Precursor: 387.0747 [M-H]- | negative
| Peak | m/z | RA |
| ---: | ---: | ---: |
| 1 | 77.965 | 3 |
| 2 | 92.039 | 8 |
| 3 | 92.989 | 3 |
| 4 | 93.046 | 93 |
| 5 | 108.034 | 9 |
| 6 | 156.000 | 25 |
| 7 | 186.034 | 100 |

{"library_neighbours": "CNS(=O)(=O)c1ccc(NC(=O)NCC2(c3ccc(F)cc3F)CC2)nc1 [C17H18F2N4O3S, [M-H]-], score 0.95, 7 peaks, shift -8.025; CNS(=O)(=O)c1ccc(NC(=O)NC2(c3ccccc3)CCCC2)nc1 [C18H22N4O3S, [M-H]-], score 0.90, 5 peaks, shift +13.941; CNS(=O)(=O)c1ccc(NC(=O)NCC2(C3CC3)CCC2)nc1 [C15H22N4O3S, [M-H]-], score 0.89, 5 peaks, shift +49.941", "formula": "C15H15F3N4O3S", "precursor_ion": "C15H14F3N4O3S-", "fragments": "186.034 C6H8N3O2S-, 93.046 C5H5N2-, 92.039 C5H4N2-", "groups": "sulfonamide; urea; benzene ring; pyridine; trifluoromethyl", "smiles": "CNS(=O)(=O)c1ccc(NC(=O)NCc2cccc(C(F)(F)F)c2)nc1", "instrument": "Bruker timsTOF Pro 2", "collision_energy": "40 eV", "ccs": "191.2"}
